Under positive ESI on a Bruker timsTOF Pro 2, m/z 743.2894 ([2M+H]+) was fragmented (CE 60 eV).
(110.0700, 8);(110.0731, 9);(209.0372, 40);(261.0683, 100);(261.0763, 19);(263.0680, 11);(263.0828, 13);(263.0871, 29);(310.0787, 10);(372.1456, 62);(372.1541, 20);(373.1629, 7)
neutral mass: 371.1416
formula: C18H21N5O2S
fragments: 209.0372 C9H9N2O2S+; 110.0700 C5H8N3+
name: 2-methyl-6-[(4-{1H,4H,5H,6H-pyrrolo[3,4-c]pyrazol-1-yl}piperidin-1-yl)sulfonyl]benzonitrile
smiles: Cc1cccc(S(=O)(=O)N2CCC(n3ncc4c3CNC4)CC2)c1C#N
